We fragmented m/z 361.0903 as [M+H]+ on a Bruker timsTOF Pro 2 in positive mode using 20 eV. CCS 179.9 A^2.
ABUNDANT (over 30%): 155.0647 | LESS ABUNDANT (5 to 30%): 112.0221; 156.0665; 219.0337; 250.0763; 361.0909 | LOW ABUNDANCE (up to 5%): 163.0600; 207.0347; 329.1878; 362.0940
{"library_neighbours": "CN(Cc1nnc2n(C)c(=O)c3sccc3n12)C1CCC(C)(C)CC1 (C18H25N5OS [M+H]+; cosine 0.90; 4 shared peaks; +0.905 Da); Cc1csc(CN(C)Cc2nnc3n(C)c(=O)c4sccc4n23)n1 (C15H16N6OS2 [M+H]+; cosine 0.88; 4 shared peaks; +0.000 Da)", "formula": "C15H16N6OS2", "smiles": "CN(CCc1nccs1)Cc1nnc2n(C)c(=O)c3sccc3n12"}
